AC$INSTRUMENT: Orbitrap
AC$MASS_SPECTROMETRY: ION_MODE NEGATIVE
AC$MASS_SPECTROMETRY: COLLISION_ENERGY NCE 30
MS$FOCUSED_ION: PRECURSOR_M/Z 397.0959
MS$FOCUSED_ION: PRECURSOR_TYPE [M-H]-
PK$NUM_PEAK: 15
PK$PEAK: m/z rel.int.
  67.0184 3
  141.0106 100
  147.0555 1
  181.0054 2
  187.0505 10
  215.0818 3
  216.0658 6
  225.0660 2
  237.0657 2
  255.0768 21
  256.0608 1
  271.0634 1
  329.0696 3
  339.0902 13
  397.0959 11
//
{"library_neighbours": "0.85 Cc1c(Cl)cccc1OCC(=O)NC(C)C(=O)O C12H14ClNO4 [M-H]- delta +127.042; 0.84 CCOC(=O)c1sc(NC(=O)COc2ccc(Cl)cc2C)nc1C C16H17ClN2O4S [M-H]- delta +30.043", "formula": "C21H19ClN2O4", "precursor_ion": "C21H18ClN2O4-", "fragments": "339.0902 C19H16ClN2O2-, 255.0768 C14H11N2O3-, 141.0106 C7H6ClO-", "smiles": "Cc1ccc(NC(=O)c2ccco2)cc1NC(=O)COc1ccc(Cl)cc1C", "name": "N-(3-{[(4-chloro-2-methylphenoxy)acetyl]amino}-4-methylphenyl)-2-furamide"}
